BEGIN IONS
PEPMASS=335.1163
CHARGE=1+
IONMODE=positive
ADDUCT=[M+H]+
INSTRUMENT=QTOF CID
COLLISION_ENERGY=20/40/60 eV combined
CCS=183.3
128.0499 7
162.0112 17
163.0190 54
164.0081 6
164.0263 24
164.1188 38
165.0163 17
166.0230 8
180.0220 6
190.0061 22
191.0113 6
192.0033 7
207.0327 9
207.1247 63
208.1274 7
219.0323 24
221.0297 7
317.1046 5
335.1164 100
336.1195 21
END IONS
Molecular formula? C17H19ClN2O3. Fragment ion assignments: 317.1046 C17H18ClN2O2+, 219.0323 C11H8ClN2O+, 207.0327 C10H8ClN2O+, 190.0061 C10H5ClNO+, 162.0112 C9H5ClN+, 128.0499 C9H6N+. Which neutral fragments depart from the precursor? H2O (water) to 317.1046. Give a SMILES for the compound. O=C(NCCC1(O)CCCOC1)c1ccnc2cc(Cl)ccc12.
